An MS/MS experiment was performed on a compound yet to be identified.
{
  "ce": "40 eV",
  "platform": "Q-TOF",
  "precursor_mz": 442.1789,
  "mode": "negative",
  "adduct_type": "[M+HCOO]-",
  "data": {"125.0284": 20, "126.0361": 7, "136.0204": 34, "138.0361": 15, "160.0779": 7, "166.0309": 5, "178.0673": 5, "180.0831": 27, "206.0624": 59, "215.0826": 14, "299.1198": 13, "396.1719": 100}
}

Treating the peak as [M+HCOO]- leaves a neutral of 442.1789 - 44.9982 = 397.1807 Da.
Formula: C22H24FN3O3, +1.3 ppm, RDBE 12 (one of 85 candidates at 10 ppm).
Fragment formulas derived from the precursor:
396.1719 C22H23FN3O3-, loss of formic acid from the adduct (CH2O2)
215.0826 C12H11N2O2-, loss of C11H14FNO3
206.0624 C11H9FNO2-, loss of C12H16N2O3
180.0831 C10H11FNO-, loss of C13H14N2O4
138.0361 C7H5FNO-, loss of C16H20N2O4
136.0204 C7H3FNO-, loss of C16H22N2O4
125.0284 C6H4FNO-, loss of C17H21N2O4
Record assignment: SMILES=Fc1cccc2c1OC(C)CN2CC(=O)NCc1cccc(C(=O)NC2CC2)c1; formula=C22H24FN3O3
The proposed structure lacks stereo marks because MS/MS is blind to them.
